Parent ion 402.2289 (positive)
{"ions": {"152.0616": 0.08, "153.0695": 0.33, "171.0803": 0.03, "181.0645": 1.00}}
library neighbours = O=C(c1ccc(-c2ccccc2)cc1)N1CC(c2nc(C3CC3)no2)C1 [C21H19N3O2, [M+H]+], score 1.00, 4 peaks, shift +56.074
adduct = [M+H]+
candidate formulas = C24H27N5O (+0.2 ppm), C20H32FNO6 (+0.6 ppm), C17H37Cl2N3O3 (+1.1 ppm); 30 CHNOPSFCl formulas within 5 ppm
formula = C24H27N5O
precursor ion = C24H28N5O+
smiles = CCNc1cc(C)nc(N2CCN(C(=O)c3ccc(-c4ccccc4)cc3)CC2)n1
instrument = Orbitrap ID-X
collision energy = NCE 60
